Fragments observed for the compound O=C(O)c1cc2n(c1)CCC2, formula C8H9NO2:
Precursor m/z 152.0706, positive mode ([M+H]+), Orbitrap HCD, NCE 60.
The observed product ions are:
41.0384 ... 0.036 C3H5+
53.0383 ... 0.140
67.0413 ... 0.101 C4H5N+
79.0539 ... 0.061
80.0491 ... 1.000 C5H6N+
93.0569 ... 0.090 C6H7N+
95.0487 ... 0.053
106.0283 ... 0.070 C6H4NO+
106.0647 ... 0.225 C7H8N+
107.0725 ... 0.197 C7H9N+
108.0804 ... 0.110 C7H10N+
134.0596 ... 0.111 C8H8NO+
